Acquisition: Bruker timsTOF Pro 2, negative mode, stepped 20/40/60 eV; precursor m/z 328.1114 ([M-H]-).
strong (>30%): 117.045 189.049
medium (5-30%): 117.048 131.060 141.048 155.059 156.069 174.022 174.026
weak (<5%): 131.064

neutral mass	329.1198
fragments	189.049 C10H9N2S-, 174.026 C9H6N2S-, 117.045 C7H5N2-
formula	C17H19N3O2S
rdbe	10
smiles	Cc1cc(-c2ncccc2NC(=O)NC2C=CC(CO)C2)cs1
